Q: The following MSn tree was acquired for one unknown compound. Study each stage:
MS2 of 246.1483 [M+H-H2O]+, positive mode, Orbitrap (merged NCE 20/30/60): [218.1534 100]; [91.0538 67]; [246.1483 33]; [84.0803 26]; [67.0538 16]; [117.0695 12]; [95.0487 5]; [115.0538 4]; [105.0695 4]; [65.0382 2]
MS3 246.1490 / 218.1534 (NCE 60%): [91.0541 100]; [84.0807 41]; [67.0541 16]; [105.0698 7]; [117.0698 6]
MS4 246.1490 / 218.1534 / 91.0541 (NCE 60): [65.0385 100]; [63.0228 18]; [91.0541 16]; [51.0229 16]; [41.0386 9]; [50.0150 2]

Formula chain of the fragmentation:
C15H20NO2+, minus CO gives C14H20NO+, minus C7H13NO gives C7H7+
1. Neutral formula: C15H21NO3
2. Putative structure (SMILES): O=C(O)C1(NC(CO)Cc2ccccc2)CCCC1
